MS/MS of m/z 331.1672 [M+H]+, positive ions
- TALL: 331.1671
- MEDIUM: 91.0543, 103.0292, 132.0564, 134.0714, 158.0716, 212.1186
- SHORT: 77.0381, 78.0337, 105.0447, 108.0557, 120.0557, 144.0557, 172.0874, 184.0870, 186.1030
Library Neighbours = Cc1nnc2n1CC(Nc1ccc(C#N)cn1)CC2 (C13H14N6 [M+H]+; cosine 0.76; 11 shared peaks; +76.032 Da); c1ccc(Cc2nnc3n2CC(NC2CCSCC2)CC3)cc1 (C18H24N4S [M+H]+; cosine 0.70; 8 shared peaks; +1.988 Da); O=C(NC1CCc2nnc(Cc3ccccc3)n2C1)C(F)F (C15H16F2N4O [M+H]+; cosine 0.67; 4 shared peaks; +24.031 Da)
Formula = C19H18N6
Precursor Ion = C19H19N6+
Diagnostic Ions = 91.0543 = benzyl/tropylium
Groups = nitrile, benzene ring, pyridine
Smiles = N#Cc1cccnc1NC1CCc2nnc(Cc3ccccc3)n2C1
Instrument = Bruker timsTOF Pro 2
Collision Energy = 20/40/60 eV combined
Ccs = 181.3
